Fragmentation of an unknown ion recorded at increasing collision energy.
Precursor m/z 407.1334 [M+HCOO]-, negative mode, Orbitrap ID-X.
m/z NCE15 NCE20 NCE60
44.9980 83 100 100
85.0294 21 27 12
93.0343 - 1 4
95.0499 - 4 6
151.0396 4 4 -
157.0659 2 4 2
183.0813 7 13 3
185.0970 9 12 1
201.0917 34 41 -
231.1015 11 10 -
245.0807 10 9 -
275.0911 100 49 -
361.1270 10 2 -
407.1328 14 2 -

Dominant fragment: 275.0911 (C15H15O5-) at low energy, 44.9980 (CHO2-) at high energy.
{"fragments": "275.0911 C15H15O5-, 245.0807 C14H13O4-, 231.1015 C14H15O3-, 201.0917 C13H13O2-, 185.0970 C13H13O-, 85.0294 C4H5O2-, 44.9980 CHO2-", "formula": "C19H22O7", "name": "Deacetylorientalide", "smiles": "C=C(C)C(=O)OC1C(O)C(C=O)=CCCC(CO)=CC2OC(=O)C(=C)C21"}
